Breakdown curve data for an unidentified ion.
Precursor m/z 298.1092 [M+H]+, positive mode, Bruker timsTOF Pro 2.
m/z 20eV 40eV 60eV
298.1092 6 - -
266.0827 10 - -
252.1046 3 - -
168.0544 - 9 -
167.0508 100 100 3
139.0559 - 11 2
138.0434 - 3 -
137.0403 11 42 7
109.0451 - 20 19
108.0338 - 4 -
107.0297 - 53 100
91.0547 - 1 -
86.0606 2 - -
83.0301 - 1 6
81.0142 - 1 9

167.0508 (C9H8FO2+) rules the low-energy spectrum, and 107.0297 (C7H4F+) rules the high-energy one.
Fragments	167.0508 C9H8FO2+; 139.0559 C8H8FO+; 137.0403 C8H6FO+; 109.0451 C7H6F+; 107.0297 C7H4F+
Formula	C14H16FNO5
Smiles	C1(C(=O)O)CN(C(=O)c2ccc(F)c(COC)c2)CCO1
